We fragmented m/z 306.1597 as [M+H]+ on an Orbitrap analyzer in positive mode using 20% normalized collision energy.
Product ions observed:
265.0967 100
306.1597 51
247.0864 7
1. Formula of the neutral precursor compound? C19H19N3O
2. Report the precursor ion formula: C19H20N3O+
3. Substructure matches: amide, benzene ring, pyrazole
4. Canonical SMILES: CCN(C)C(=O)c1cc(-c2ccccc2)n(-c2ccccc2)n1
